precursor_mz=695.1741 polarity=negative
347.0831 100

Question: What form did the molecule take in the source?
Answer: [2M-H]-
Question: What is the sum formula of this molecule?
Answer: C20H13FN2O3
Question: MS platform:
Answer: Bruker timsTOF Pro 2
Question: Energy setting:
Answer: stepped 20/40/60 eV
Question: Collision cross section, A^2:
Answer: 287.9
